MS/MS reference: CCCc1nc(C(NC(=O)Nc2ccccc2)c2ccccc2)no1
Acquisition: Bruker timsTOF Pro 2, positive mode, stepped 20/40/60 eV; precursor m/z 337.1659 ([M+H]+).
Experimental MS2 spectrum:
strong (>30%): 201.1031 132.0450 131.0609
medium (5-30%): 159.0562 117.0576 106.0655 104.0497 102.0466 94.0654 77.0387
weak (<5%): 116.0500 79.0542
Ion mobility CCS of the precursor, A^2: 180.6
